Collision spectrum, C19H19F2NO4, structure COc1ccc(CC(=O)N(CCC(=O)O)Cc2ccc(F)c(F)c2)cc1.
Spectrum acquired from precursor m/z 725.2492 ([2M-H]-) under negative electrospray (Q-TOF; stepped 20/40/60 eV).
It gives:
362.1211: 71 <C19H18F2NO4->
290.0992: 10
214.0689: 100 <C10H10F2NO2->
